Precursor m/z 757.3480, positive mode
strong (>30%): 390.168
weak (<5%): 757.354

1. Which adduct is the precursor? [2M+Na]+
2. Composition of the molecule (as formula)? C22H25NO4
3. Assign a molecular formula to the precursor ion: C44H50N2NaO8+
4. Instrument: Bruker timsTOF Pro 2
5. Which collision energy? 20/40/60 eV combined
6. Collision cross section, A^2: 275.9
